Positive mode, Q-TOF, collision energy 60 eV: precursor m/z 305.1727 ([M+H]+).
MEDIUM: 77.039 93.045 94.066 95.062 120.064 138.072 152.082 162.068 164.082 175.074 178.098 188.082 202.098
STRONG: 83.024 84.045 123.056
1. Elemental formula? C14H20N6O2
2. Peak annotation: 202.098 C11H12N3O+; 152.082 C7H10N3O+; 123.056 C6H7N2O+
3. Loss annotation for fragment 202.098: C3H9N3O
4. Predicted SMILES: COc1cc(C)nc(N2CCCC(O)(Cn3ccnn3)C2)n1
